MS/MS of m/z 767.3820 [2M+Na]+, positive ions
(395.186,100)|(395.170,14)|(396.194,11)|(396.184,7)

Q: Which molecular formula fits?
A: C17H26F2N4O3
Q: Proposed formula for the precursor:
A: C34H52F4N8NaO6+
Q: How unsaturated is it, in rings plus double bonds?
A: 6
Q: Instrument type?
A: Bruker timsTOF Pro 2
Q: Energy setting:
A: 40 eV
Q: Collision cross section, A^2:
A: 281.0
